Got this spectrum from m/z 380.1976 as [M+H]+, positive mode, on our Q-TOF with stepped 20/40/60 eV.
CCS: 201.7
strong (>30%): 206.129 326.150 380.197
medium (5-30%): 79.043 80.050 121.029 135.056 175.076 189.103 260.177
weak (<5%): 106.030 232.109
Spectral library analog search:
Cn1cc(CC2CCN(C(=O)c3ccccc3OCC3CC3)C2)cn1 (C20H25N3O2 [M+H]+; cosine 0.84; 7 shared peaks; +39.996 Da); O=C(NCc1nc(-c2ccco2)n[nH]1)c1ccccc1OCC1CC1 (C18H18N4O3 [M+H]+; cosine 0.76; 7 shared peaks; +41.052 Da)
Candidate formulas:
C22H25N3O3 (+1.9 ppm), C10H25F4N9S (+3.6 ppm), C16H26N7O2P (+4.7 ppm), C16H30FN3O4S (-10.0 ppm); 58 CHNOPSFCl formulas within 10 ppm
What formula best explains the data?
C22H25N3O3
Write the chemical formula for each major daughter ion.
326.150 C18H20N3O3+; 206.129 C11H16N3O+; 189.103 C11H13N2O+; 175.076 C11H11O2+; 135.056 C7H7N2O+; 121.029 C7H5O2+; 80.050 C5H6N+; 79.043 C5H5N+
Precursor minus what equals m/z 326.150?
C4H6
From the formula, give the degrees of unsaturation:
12
Present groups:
amide; benzene ring; pyridine; piperidine
What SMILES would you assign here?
O=C(NC1CCN(C(=O)c2ccncc2)CC1)c1ccccc1OCC1CC1
